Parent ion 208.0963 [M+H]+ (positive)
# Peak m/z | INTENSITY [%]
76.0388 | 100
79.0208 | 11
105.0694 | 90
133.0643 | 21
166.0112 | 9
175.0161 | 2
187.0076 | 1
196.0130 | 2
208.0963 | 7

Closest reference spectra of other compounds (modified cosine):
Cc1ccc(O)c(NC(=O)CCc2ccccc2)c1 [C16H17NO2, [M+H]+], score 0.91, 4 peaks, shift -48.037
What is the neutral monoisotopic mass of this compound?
207.0895
Anyone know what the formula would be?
C11H13NO3
What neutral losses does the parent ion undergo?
C2H5NO2 (glycine) to 133.0643
Structure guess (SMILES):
O=C(O)CNC(=O)CCc1ccccc1
What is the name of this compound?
Phenylpropionylglycine
Which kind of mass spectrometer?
Orbitrap ID-X
Energy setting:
15% (normalized)
